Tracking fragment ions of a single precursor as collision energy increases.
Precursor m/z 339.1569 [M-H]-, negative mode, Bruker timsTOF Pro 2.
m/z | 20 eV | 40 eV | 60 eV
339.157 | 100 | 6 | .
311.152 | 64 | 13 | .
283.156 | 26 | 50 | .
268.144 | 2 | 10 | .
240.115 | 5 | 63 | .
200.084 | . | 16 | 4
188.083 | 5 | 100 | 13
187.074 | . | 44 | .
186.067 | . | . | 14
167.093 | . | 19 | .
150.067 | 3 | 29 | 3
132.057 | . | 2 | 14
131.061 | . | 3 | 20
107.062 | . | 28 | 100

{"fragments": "240.115 C14H14N3O-, 200.084 C11H10N3O-, 188.083 C10H10N3O-, 186.067 C10H8N3O-, 167.093 C7H11N4O-, 150.067 C7H8N3O-, 132.057 C7H6N3-, 131.061 C8H7N2-", "formula": "C17H20N6O2", "smiles": "Cc1ccc2nc(CN3CCCCC3c3nc(=O)[nH][nH]3)cc(=O)n2c1"}
